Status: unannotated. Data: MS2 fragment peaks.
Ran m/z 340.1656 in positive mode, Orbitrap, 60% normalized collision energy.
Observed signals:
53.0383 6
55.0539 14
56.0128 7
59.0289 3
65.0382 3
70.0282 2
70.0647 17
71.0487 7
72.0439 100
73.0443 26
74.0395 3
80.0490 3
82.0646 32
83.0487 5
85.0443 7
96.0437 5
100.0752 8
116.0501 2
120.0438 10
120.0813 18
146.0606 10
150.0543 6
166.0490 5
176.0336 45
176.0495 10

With [M+H]+ as the ion type, we get M = 340.1656 - 1.0073 = 339.1583.
Formula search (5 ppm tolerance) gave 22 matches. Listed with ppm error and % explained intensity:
C10H23FN7O3P -0.2 ppm, 91%
C11H23ClFN7O2 -0.8 ppm, 91%
C9H19F2N9O3 +1.3 ppm, 81%
C16H22FN3O4 -3.3 ppm, 100%
C12H18FN9O2 +4.6 ppm, 86%
The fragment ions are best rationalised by C16H22FN3O4 (delta -3.3 ppm, RDBE 7).
MS2 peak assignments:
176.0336 C9H6NO3+, loss of C7H17FN2O
82.0646 C5H8N+, loss of C11H15FN2O4
73.0443 C4H6F+, loss of C12H17N3O4
72.0439 C3H6NO+, loss of C13H17FN2O3
70.0647 C4H8N+, loss of C12H15FN2O4; pyrrolinium (proline/pyrrolidine immonium)
Fragment-to-structure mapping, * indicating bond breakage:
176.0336 *C(=O)Nc1ccc(C(*)=O)cc1OC
72.0439 *C(=O)N(C)C
Best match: COc1cc(C(=O)N(C)C)ccc1NC(=O)N1CCC(F)(CO)C1 [C16H22FN3O4]
